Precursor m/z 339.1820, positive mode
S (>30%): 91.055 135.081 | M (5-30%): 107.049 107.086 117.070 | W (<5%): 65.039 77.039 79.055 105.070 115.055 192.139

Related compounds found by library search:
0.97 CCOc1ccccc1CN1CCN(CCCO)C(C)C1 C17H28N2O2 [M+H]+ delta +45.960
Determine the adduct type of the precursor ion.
[M+NH4]+
Identify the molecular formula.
C18H24ClNO2
Resolved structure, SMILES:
O=C(O)CCCN(Cc1cccc(Cl)c1)CC1CC2CC2C1
Which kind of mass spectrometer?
Bruker timsTOF Pro 2
Which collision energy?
40 eV
CCS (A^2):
181.7
